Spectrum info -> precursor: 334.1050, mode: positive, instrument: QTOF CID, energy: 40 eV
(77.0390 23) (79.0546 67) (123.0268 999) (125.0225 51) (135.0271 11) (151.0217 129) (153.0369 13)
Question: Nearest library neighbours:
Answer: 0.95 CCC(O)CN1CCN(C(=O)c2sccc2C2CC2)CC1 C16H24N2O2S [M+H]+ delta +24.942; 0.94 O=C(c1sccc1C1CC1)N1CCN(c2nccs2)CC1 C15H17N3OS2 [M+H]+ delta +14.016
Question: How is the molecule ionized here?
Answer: [M+H]+
Question: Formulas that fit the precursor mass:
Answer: C16H19N3OS2 (+2.3 ppm), C8H15F4N7OS (-5.3 ppm), C18H20ClNOS (+6.9 ppm), C17H20NO2PS (+7.5 ppm); 70 CHNOPSFCl formulas within 10 ppm
Question: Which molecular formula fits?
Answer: C16H19N3OS2
Question: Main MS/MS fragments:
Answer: 151.0217 C8H7OS+; 123.0268 C7H7S+
Question: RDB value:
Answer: 9
Question: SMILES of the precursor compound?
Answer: Cc1csc(N2CCN(C(=O)c3sccc3C3CC3)CC2)n1
